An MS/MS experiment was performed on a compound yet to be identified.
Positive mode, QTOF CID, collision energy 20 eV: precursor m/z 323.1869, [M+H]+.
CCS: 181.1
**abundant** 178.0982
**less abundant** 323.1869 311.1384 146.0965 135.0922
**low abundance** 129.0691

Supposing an [M+H]+ ion, M works out to 323.1869 - 1.0073 = 322.1796 Da.
Of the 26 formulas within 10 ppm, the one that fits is C19H22N4O (+0.8 ppm, RDBE 11).
What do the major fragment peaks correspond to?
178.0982 C9H12N3O+, loss of C10H11N
146.0965 C10H12N+, loss of C9H11N3O
135.0922 C8H11N2+, loss of C11H12N2O
Annotation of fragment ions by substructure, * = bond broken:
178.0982 *C(=O)N1CCC(c2ccn[nH]2)CC1
146.0965 *NC1C2Cc3ccccc3C21
135.0922 *CCC(CC*)c1ccn[nH]1
The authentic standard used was N-{1H,1aH,6H,6aH-cyclopropa[a]inden-1-yl}-4-(1H-pyrazol-5-yl)piperidine-1-carboxamide, C19H22N4O, SMILES O=C(NC1C2Cc3ccccc3C21)N1CCC(c2ccn[nH]2)CC1.
